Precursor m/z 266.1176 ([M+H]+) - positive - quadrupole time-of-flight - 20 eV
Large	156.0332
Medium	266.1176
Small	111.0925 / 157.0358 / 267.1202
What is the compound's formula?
C12H16ClN5
Neutral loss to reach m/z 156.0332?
C6H10N2
Deduced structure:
CC(C)c1nccn1CCNc1ncc(Cl)cn1
Assigned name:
5-chloro-N-{2-[2-(propan-2-yl)-1H-imidazol-1-yl]ethyl}pyrimidin-2-amine
